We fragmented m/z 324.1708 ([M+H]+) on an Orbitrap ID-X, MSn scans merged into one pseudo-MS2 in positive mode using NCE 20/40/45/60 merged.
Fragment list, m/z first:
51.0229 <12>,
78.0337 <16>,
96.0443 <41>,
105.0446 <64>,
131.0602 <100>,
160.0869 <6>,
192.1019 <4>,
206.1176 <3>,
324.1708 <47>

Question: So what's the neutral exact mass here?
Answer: 323.1634
Question: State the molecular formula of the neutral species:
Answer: C19H21N3O2
Question: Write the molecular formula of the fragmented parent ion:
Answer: C19H22N3O2+
Question: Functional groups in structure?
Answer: methoxy; tertiary amine; benzene ring; pyridine; imidazole
Question: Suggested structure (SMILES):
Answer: c1(CN2CCc3cc(OC)c(OC)cc3C2)cn2ccccc2n1
Question: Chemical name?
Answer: 2-({imidazo[1,2-a]pyridin-2-yl}methyl)-6,7-dimethoxy-1,2,3,4-tetrahydroisoquinoline
